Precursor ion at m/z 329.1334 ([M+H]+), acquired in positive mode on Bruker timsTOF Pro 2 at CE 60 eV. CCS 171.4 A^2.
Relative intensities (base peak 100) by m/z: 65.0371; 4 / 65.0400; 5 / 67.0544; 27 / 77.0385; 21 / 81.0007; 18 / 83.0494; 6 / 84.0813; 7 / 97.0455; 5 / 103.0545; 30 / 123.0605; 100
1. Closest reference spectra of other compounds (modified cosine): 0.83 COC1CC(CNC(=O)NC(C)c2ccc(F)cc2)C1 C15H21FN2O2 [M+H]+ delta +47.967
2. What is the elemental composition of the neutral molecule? C15H21FN2O3S
3. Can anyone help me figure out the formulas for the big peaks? 123.0605 C8H8F+, 103.0545 C8H7+, 81.0007 CH5O2S+, 77.0385 C6H5+, 67.0544 C5H7+
4. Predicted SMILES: Cc1ccc(CNC(=O)NCC2(CS(C)(=O)=O)CC2)cc1F
